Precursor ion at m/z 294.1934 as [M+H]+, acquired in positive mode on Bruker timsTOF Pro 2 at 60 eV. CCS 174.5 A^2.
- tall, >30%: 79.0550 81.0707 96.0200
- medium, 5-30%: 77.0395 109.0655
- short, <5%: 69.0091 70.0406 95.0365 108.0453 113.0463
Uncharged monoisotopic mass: 293.1852
Precursor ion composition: C14H24N5O2+
Product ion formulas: 96.0200 C3H2N3O+, 81.0707 C6H9+, 79.0550 C6H7+
What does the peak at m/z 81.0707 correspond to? C6H9+
Which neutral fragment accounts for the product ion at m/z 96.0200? C11H22N2O
So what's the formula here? C14H23N5O2
What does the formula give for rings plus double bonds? 6
Which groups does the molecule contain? amide
Annotated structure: CC(C)(C)n1cnc(C(=O)NC2CCCCC2C(N)=O)n1
